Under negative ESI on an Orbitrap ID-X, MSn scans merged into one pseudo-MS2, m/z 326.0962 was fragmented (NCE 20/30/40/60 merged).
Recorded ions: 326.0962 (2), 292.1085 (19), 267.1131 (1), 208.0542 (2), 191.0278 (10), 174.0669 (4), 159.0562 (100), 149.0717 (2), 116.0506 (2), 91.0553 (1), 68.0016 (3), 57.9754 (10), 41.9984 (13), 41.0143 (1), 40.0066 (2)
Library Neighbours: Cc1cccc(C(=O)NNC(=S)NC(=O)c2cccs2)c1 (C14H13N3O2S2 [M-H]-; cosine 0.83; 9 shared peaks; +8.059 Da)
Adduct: [M-H]-
Formula: C17H17N3O2S
Diagnostic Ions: 41.9984 = cyanate
Smiles: Cc1cccc(C(=O)NC(=S)NNC(=O)Cc2ccccc2)c1
